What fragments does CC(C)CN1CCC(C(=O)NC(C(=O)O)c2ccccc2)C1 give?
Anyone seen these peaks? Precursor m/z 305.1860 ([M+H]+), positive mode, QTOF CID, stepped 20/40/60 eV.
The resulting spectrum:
productMz: [68.050, 69.034, 70.066, 79.055, 84.081, 98.061, 106.066, 107.050, 126.128, 135.045, 154.124, 249.124, 259.181, 305.187]
y: [2.0, 2.5, 13.8, 5.3, 2.6, 12.8, 5.3, 3.3, 2.4, 6.0, 30.2, 3.0, 2.7, 100.0]
CCS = 177.7
